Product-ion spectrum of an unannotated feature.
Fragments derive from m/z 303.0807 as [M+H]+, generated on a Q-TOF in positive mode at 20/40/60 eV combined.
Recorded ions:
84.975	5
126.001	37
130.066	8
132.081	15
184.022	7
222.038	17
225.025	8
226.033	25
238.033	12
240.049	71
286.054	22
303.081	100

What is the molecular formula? C15H14N2O3S. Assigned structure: Cc1nscc1C(=O)N1CCC(C(=O)O)c2ccccc21.
